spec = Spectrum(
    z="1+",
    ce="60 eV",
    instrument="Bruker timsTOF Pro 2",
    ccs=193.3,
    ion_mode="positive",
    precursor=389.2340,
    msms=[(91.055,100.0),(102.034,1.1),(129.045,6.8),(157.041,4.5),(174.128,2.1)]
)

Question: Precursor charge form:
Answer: [M+H]+
Question: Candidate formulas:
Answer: C24H28N4O (+1.1 ppm), C14H34FN4O5P (+4.2 ppm), C19H34FN2O3P (-6.1 ppm); 54 CHNOPSFCl formulas within 10 ppm
Question: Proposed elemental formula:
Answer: C24H28N4O
Question: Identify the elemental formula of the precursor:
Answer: C24H29N4O+
Question: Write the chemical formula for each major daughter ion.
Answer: 157.041 C9H5N2O+; 129.045 C8H5N2+; 91.055 C7H7+
Question: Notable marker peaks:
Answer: 91.055 = benzyl/tropylium
Question: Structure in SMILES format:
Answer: CCCN(C(=O)c1cccc2nccnc12)C1CCN(Cc2ccccc2)CC1
